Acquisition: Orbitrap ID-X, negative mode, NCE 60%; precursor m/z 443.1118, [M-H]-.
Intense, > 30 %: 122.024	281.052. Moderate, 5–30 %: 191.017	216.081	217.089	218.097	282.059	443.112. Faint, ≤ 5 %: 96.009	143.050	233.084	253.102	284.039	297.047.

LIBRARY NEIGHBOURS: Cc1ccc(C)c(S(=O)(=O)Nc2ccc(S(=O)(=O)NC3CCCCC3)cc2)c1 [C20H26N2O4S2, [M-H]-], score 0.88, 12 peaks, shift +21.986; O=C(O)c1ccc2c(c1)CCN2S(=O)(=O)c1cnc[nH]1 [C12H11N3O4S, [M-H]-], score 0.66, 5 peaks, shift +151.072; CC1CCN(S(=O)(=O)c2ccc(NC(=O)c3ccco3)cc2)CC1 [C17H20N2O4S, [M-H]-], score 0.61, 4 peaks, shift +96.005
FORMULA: C22H24N2O4S2
FRAGMENTS: 282.059 C16H12NO2S-, 281.052 C16H11NO2S-
SMILES: O=S(=O)(Nc1ccc(S(=O)(=O)NC2CCCCC2)cc1)c1ccc2ccccc2c1
